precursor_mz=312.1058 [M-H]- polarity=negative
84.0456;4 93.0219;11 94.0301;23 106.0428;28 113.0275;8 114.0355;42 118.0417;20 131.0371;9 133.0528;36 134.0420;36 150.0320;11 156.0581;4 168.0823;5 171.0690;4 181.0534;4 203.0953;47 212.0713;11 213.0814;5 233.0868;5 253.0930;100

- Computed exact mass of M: 313.1126
- Which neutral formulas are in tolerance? C15H17F2NO4 (+1.6 ppm), C11H24NO5PS (+5.7 ppm), C13H14F3N5O (-6.3 ppm), C13H17ClFN5O (+8.0 ppm); 43 CHNOPSFCl formulas within 10 ppm
- Assigned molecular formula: C15H17F2NO4
- Label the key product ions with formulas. 253.0930 C13H13F2NO2-; 203.0953 C12H13NO2-; 114.0355 C5H5FNO-
- Neutral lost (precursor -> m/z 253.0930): C2H3O2
- Best-matching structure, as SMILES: COc1cc(C(=O)O)ccc1CCNC(=O)C1(C)CC1(F)F
- Instrument: Bruker timsTOF Pro 2
- CE: 40 eV
- Collision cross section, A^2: 179.4
